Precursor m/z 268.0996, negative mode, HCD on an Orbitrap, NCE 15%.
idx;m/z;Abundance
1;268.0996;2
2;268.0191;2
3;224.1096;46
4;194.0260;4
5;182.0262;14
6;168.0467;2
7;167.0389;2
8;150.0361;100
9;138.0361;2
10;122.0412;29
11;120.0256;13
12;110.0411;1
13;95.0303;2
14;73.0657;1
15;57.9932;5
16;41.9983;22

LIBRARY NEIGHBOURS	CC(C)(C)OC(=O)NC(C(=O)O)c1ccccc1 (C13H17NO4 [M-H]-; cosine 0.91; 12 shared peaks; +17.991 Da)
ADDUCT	[M-H]-
CANDIDATE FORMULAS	C13H16FNO4 (+2.0 ppm), C10H17F2NO5 (-2.2 ppm), C14H12FN5 (-3.0 ppm), C8H20ClN5OS (-3.1 ppm), C9H15N7OS (+3.7 ppm); 9 CHNOPSFCl formulas within 5 ppm
FORMULA	C13H16FNO4
DIAGNOSTIC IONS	41.9983 = cyanate
GROUPS	carboxylic acid, carbamate, benzene ring, aryl fluoride
SMILES	CC(C)(C)OC(=O)NC(C(=O)O)c1cccc(F)c1
